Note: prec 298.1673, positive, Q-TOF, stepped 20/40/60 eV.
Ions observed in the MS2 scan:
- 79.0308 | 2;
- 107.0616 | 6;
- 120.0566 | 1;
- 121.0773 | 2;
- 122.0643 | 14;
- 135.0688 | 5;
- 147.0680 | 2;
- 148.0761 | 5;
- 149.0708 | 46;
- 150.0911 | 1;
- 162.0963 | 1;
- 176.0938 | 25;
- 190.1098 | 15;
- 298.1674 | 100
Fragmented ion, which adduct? [M+H]+. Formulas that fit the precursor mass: C16H19N5O (+3.6 ppm), C8H23N7O3S (+5.8 ppm), C13H29ClNO2P (-8.1 ppm); 19 CHNOPSFCl formulas within 10 ppm. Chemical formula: C16H19N5O. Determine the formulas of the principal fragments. 190.1098 C9H12N5+, 176.0938 C8H10N5+, 148.0761 C9H10NO+. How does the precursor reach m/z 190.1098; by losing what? C7H8O. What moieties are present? benzene ring. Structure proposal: Cc1ccccc1OC(C)CNc1ccc2nnc(C)n2n1.
